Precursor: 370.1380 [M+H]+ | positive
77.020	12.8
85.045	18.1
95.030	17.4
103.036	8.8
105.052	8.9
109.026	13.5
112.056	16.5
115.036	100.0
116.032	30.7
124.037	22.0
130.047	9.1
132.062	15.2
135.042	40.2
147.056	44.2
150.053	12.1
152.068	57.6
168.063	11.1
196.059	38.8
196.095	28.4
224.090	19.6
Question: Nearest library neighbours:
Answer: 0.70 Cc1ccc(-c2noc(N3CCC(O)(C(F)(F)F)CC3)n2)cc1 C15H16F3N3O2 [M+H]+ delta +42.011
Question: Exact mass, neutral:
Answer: 369.1300
Question: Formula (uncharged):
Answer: C17H18F3N3O3
Question: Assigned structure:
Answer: O=C(CCn1cnc2ccccc2c1=O)N1CCCC(O)(C(F)(F)F)C1
Question: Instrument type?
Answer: Bruker timsTOF Pro 2
Question: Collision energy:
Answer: 60 eV
Question: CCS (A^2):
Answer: 180.0
